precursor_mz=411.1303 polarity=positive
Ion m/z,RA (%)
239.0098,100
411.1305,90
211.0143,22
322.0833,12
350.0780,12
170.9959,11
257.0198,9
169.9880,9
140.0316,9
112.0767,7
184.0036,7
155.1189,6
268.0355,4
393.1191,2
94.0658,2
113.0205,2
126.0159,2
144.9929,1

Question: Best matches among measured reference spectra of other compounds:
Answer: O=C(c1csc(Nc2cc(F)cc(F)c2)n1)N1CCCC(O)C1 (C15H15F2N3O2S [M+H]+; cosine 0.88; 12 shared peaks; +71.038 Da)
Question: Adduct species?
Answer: [M+H]+
Question: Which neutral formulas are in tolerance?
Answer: C16H14F4N8O (+0.9 ppm), C18H20F2N4O3S (+1.5 ppm), C11H26N2O12S (+5.8 ppm), C12H18F3N8O3P (+9.4 ppm); 200 CHNOPSFCl formulas within 10 ppm
Question: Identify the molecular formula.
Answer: C18H20F2N4O3S
Question: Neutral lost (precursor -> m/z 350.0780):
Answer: C2H7NO
Question: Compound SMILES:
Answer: O=C(NCCO)C1CCN(C(=O)c2csc(Nc3cc(F)cc(F)c3)n2)CC1
Question: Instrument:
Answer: Bruker timsTOF Pro 2
Question: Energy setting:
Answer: 20/40/60 eV combined
Question: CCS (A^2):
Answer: 188.6
